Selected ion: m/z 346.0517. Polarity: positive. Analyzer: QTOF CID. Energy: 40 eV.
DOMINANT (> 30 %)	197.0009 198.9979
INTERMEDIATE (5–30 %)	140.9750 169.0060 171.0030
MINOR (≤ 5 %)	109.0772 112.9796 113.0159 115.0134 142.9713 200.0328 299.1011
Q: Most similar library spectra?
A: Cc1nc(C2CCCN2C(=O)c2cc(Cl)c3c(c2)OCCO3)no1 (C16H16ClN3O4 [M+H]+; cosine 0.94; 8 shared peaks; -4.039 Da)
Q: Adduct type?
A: [M+H]+
Q: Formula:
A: C14H16ClNO5S
Q: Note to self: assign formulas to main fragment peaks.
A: 197.0009 C9H6ClO3+; 169.0060 C8H6ClO2+; 140.9750 C6H2ClO2+
Q: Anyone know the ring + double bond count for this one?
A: 7
Q: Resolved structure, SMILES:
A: O=C(NCC1CCS(=O)(=O)C1)c1cc(Cl)c2c(c1)OCCO2
